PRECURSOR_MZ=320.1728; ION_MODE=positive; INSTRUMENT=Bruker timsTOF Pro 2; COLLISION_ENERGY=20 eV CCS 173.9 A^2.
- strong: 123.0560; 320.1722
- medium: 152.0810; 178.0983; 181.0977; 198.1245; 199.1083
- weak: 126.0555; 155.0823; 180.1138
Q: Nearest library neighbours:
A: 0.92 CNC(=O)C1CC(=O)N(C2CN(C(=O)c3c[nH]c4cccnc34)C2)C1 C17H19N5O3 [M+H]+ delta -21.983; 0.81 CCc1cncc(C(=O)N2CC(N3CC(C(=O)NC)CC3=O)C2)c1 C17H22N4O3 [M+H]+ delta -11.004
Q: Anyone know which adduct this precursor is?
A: [M+H]+
Q: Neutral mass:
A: 319.1644
Q: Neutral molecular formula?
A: C15H21N5O3
Q: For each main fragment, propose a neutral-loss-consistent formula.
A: 181.0977 C9H13N2O2+, 178.0983 C9H12N3O+, 123.0560 C6H7N2O+
Q: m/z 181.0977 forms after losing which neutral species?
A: C6H9N3O
Q: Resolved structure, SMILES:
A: CNC(=O)C1CC(=O)N(C2CN(C(=O)c3nc(C)[nH]c3C)C2)C1
